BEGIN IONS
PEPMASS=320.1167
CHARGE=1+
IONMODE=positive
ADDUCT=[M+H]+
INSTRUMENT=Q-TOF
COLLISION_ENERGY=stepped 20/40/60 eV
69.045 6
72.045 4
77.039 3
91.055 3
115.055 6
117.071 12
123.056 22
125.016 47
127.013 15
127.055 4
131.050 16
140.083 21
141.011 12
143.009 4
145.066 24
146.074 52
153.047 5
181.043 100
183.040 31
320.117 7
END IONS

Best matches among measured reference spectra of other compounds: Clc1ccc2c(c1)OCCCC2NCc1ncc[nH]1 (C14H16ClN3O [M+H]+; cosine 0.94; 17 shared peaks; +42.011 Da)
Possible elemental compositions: C11H15F2N5O4 (+0.7 ppm), C16H18ClN3O2 (+2.1 ppm), C11H18ClF4N3O (+6.2 ppm), C12H24Cl2FNO3 (-7.2 ppm); 55 CHNOPSFCl formulas within 10 ppm
Which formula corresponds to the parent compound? C16H18ClN3O2
Major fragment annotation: 181.043 C10H10ClO+; 145.066 C10H9O+; 140.083 C6H10N3O+; 131.050 C9H7O+; 125.016 C7H6Cl+
Molecule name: N-(8-chloro-2,3,4,5-tetrahydro-1-benzoxepin-5-yl)-3-(1H-pyrazol-1-yl)propanamide
Output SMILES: O=C(CCn1cccn1)NC1CCCOc2cc(Cl)ccc21
